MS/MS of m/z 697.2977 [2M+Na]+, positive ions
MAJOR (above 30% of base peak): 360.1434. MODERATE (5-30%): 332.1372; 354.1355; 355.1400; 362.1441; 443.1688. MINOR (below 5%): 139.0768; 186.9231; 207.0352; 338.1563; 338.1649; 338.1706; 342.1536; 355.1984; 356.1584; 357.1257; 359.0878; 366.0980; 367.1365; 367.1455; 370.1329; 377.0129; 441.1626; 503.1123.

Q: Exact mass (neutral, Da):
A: 337.1539
Q: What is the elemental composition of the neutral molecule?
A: C18H19N5O2
Q: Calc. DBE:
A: 12
Q: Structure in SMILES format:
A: COc1ccc(C)cc1C(C)NC(=O)c1ccccc1-n1cnnn1
Q: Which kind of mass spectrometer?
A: Bruker timsTOF Pro 2
Q: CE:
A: stepped 20/40/60 eV
Q: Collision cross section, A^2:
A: 246.9
